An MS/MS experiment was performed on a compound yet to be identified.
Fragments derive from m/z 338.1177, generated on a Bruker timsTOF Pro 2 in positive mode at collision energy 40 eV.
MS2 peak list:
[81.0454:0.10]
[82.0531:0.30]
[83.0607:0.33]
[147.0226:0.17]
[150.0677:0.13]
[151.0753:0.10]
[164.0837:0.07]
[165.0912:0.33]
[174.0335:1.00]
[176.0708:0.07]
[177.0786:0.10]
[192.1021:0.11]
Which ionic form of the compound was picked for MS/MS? [M+H]+. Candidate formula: C15H19N3O4S. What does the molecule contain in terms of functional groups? methoxy, sulfonamide, benzene ring, pyrazole. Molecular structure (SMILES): COc1cc2c(cc1OC)CN(S(=O)(=O)c1ccnn1C)CC2.
